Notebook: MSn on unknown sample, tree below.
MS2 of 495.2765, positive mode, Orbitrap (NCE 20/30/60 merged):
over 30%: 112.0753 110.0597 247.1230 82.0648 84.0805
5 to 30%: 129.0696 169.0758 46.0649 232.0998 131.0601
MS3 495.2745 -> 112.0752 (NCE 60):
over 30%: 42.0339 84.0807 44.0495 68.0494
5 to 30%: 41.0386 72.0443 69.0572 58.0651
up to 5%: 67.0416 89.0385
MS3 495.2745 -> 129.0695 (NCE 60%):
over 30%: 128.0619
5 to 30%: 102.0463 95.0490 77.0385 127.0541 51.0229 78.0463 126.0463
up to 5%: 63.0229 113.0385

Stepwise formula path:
C31H35N4O2+ -(C25H25N3O)-> C6H10NO+
C31H35N4O2+ -(C21H26N4O2)-> C10H9+
ADDUCT	[M+H]+
FORMULA	C31H34N4O2
SMILES	CCC(=C(c1ccc(OCCNCC=CC(=O)N(C)C)cc1)c1ccc2[nH]ncc2c1)c1ccccc1
